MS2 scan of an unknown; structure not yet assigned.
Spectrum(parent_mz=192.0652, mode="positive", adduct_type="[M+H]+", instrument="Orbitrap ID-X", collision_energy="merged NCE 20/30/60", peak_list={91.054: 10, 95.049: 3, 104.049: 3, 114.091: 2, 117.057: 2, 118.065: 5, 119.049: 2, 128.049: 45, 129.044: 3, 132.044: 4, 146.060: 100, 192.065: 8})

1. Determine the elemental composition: C10H9NO3
2. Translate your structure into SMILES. O=C1CC(C(=O)O)c2ccccc2N1
